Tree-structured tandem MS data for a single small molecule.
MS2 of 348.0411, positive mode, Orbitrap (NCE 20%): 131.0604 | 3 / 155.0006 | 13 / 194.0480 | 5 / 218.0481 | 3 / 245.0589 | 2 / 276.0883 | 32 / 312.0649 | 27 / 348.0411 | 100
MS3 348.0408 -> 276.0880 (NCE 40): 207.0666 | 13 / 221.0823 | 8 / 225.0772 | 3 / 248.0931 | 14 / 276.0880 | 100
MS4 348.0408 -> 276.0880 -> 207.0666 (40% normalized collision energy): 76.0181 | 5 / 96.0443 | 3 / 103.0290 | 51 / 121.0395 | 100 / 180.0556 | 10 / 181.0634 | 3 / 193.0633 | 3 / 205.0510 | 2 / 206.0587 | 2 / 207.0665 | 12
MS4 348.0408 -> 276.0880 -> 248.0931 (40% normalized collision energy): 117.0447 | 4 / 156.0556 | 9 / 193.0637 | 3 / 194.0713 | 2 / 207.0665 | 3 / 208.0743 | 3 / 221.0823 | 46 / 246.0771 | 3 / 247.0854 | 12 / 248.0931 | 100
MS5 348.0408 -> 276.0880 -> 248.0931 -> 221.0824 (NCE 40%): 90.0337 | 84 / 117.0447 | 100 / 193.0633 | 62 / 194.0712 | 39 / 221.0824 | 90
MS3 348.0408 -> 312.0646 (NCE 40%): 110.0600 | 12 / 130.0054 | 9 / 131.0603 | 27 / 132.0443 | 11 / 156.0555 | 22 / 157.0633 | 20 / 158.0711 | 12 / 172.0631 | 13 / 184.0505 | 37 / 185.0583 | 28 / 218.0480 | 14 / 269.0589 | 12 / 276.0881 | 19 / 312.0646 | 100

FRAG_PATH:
C15H12Cl2N5O+ -(Cl2H2)-> C15H10N5O+ -(CO)-> C14H10N5+ -(CHN)-> C13H9N4+
C15H12Cl2N5O+ -(ClH)-> C15H11ClN5O+
1. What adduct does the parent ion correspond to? [M+H]+
2. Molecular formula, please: C15H11Cl2N5O
3. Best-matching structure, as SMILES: O=c1c(Cl)c(NCc2ccccn2)cnn1-c1cccc(Cl)n1
